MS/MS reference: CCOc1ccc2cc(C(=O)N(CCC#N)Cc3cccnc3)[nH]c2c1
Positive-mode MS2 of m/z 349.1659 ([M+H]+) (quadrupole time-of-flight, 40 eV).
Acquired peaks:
≤ 5 %: [224.0939 / 135.0560 / 134.0600]
5–30 %: [187.0634 / 162.1032 / 161.0839 / 160.0770 / 159.0320 / 133.0526 / 132.0453 / 121.0770 / 105.0343 / 94.0659]
> 30 %: [188.0715 / 160.0402 / 92.0502]
Ion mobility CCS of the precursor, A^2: 194.1
